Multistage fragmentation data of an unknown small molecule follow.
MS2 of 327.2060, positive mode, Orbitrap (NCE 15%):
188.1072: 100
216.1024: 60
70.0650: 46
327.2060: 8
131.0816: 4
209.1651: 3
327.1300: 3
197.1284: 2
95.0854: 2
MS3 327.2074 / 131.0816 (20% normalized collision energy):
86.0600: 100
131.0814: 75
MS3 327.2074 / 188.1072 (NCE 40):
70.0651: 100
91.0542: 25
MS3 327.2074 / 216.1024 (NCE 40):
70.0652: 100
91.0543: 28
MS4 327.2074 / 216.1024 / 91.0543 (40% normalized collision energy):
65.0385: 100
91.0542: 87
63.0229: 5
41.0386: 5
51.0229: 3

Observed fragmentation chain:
C20H27N2O2+, minus C8H13NO gives C12H14NO+
C20H27N2O2+, minus C7H13N gives C13H14NO2+, minus C6H7NO2 gives C7H7+
1. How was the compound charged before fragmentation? [M+H]+
2. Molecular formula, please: C20H26N2O2
3. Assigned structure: O=C(NCC1(C2CC2)CC1)C1CCCN1C(=O)Cc1ccccc1
